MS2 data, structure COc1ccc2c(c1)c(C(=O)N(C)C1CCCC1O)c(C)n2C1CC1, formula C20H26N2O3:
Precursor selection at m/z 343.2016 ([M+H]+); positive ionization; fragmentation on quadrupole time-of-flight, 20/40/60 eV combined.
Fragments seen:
| m/z | rel. int. |
|---|---|
| 228.103 | 100 |
| 343.202 | 57 |
| 187.064 | 29 |
| 172.040 | 27 |
| 202.123 | 23 |
| 114.092 | 17 |
| 96.081 | 10 |
| 157.089 | 5 |
| 213.079 | 4 |
| 142.087 | 3 |
| 144.045 | 2 |
| 185.084 | 2 |
Collision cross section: 184.0
